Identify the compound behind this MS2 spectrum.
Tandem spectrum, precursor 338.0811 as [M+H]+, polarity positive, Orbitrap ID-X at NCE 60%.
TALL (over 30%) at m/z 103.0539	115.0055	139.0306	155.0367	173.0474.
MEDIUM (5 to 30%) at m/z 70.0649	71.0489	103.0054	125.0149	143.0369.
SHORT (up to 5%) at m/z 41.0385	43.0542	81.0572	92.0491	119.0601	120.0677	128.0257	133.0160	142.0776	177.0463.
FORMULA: C16H17Cl2N3O
SMILES: O=C(CCc1cccc(Cl)c1)N1CC(Cn2cc(Cl)cn2)C1
NAME: 1-{3-[(4-chloro-1H-pyrazol-1-yl)methyl]azetidin-1-yl}-3-(3-chlorophenyl)propan-1-one
